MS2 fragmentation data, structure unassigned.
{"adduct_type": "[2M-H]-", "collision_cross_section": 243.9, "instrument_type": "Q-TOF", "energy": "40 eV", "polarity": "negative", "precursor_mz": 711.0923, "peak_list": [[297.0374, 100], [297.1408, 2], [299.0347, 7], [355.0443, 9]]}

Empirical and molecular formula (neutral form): C14H16N2O5S2. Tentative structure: Cc1ncsc1CN(C)S(=O)(=O)c1ccc(OCC(=O)O)cc1.
